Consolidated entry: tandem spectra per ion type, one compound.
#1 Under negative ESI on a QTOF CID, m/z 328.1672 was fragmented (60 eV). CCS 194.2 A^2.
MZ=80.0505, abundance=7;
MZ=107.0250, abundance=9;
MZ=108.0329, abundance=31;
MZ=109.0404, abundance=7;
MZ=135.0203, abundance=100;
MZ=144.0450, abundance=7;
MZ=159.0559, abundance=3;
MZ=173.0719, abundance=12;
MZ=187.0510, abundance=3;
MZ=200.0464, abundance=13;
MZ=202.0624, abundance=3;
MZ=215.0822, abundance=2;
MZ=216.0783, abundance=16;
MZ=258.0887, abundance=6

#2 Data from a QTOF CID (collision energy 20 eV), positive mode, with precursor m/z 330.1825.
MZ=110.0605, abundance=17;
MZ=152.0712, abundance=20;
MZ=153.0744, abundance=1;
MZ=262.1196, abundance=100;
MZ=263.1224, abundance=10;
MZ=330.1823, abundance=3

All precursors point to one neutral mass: 329.1745 from 328.1672 as [M-H]-, 329.1752 from 330.1825 as [M+H]+.
Q: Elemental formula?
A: C18H23N3O3
Q: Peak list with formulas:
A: from the [M-H]- precursor, 216.0783 C11H10N3O2-, 173.0719 C10H9N2O-, 135.0203 C6H3N2O2-, 108.0329 C5H4N2O-, 107.0250 C5H3N2O-
Q: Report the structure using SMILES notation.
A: CC(=O)N1CC2CC2(C(=O)Nc2ccc(OC3CCCC3)nc2)C1
